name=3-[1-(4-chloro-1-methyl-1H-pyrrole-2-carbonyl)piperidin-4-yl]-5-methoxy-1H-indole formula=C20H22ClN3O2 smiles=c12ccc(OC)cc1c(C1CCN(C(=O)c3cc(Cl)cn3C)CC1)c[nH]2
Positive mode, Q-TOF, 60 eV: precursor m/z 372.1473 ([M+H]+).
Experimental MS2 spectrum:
142.006:100 114.011:41 78.034:28 87.000:27 173.084:20 158.061:13 160.077:9 130.065:5 186.093:4
CCS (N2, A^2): 194.2
